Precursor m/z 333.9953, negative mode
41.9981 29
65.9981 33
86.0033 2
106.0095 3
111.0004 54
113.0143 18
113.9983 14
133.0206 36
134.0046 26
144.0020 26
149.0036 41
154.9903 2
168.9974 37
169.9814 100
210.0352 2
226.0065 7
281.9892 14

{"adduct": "[M-H]-", "candidate_formulas": "C14H8ClFN3O2P (-0.3 ppm), C15H8Cl2FN3O (-0.8 ppm), C9H9ClF3NO7 (+1.8 ppm), C16H6ClN5S (-2.0 ppm), C10H5ClF3N5O3 (-2.2 ppm); 45 CHNOPSFCl formulas within 5 ppm", "formula": "C15H8Cl2FN3O", "class": "Benzene and substituted derivatives / Phenylhydrazines", "smiles": "N#CC(=NNc1ccc(F)c(Cl)c1)C(=O)c1ccc(Cl)cc1", "name": "SC99", "instrument": "Orbitrap ID-X", "collision_energy": "NCE 60%"}
